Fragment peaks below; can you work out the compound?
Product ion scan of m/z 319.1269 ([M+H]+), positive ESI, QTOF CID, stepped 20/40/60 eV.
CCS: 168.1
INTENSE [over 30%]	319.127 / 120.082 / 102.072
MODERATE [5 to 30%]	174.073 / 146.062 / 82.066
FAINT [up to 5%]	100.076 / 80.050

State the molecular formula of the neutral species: C14H17F3N2O3. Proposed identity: N-[2-(2,4-difluorophenoxy)ethyl]-4-fluoro-2-(hydroxymethyl)pyrrolidine-1-carboxamide. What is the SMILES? O=C(NCCOc1ccc(F)cc1F)N1CC(F)CC1CO.
